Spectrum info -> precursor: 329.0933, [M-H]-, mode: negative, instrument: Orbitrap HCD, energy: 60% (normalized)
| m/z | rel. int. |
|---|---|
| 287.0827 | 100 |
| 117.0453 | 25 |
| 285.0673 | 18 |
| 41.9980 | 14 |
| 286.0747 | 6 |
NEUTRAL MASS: 330.1004
PRECURSOR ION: C20H13N2O3-
FRAGMENTS: 287.0827 C18H11N2O2-; 286.0747 C18H10N2O2-; 285.0673 C18H9N2O2-; 117.0453 C7H5N2-; 41.9980 CNO-
NEUTRAL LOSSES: C2H2O (ketene) to 287.0827
DIAGNOSTIC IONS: 41.9980 = cyanate
FORMULA: C20H14N2O3
RDBE: 15
GROUPS: amide; imide; benzene ring
SMILES: CC(=O)Nc1ccc2c(c1)C(=O)N(c1ccc3ccccc3c1)C2=O
